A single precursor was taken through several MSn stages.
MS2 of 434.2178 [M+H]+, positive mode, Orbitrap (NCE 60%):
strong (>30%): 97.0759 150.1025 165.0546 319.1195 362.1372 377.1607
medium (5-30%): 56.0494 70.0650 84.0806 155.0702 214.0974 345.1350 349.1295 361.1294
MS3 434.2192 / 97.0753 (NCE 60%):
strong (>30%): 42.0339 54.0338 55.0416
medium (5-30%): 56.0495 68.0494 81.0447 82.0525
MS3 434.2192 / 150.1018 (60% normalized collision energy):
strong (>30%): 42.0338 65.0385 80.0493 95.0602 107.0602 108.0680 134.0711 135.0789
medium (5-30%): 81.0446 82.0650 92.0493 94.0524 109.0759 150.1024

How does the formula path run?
C24H28N5O3+, minus C19H19N3O3 gives C5H9N2+
C24H28N5O3+, minus C16H16N2O3 gives C8H12N3+
FORMULA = C24H27N5O3
SMILES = COc1cc(OC)cc(C(=O)Nc2ccc(-c3ccc(N4CCN(C)CC4)nn3)cc2)c1
